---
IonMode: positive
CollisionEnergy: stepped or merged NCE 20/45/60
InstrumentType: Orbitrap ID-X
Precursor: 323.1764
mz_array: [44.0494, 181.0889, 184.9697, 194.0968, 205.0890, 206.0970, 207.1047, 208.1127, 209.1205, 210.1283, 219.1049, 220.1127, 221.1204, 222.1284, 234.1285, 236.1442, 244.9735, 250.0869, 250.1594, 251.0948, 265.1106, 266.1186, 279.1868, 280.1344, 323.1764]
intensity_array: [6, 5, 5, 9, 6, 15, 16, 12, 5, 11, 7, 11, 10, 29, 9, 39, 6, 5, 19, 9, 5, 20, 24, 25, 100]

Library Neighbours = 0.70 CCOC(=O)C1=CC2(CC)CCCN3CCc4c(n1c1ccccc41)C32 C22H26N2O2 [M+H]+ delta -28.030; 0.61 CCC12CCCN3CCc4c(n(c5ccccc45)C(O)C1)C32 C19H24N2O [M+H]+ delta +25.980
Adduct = [M+H]+
Neutral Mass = 322.1681
Formula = C20H22N2O2
Groups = carboxylic acid; tertiary amine; benzene ring; indole; piperidine
Name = Apovincaminic acid
Smiles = CCC12C=C(C(=O)O)n3c4c(c5ccccc53)CCN(CCC1)C42
